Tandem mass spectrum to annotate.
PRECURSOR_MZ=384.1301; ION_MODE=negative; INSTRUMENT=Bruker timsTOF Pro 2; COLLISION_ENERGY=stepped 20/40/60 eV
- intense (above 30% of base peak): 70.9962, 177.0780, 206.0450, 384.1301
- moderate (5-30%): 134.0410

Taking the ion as [M-H]-, the neutral mass is 384.1301 + 1.0073 = 385.1374 Da.
Accurate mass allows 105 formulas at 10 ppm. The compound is C19H20FN5OS (+0.3 ppm, 12 rings plus double bonds).
Diagnostic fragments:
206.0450 C11H9FNS-, loss of C8H10N4O
177.0780 C8H9N4O-, loss of C11H10FNS
Confirmed: n1c(Cc2ccc(F)cc2)sc(C(=O)NCc2ccnc(N(C)C)n2)c1C (C19H20FN5OS).
Isomers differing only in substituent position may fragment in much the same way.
